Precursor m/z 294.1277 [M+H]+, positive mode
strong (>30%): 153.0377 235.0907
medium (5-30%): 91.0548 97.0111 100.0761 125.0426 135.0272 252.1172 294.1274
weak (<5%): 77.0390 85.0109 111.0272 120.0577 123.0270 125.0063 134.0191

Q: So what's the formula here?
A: C14H19N3O2S
Q: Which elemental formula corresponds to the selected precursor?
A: C14H20N3O2S+
Q: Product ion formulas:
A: 252.1172 C12H18N3OS+, 235.0907 C12H15N2OS+, 125.0426 C7H9S+
Q: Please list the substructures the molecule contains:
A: amide, thiophene
Q: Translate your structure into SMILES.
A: CC(=O)NC(C)(C)c1noc(-c2sccc2C(C)C)n1
Q: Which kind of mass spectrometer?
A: Bruker timsTOF Pro 2
Q: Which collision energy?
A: stepped 20/40/60 eV
Q: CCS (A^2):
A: 167.5
